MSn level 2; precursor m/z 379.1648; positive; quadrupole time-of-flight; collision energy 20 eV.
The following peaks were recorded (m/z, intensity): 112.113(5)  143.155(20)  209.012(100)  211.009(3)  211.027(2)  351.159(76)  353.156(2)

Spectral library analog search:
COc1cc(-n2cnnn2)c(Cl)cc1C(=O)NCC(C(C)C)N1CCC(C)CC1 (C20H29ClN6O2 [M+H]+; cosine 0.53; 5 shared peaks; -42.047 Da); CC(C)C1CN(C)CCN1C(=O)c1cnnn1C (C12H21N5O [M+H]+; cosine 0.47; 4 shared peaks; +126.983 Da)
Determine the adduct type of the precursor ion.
[M+H]+
Neutral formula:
C17H23ClN6O2
Fragment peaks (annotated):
143.155 C8H19N2+; 112.113 C7H14N+
functional_groups:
amide, methoxy, tertiary amine, benzene ring, piperidine, aryl chloride
Inferred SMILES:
COc1cc(-n2cnnn2)c(Cl)cc1C(=O)N(C)CC1CCCN(C)C1
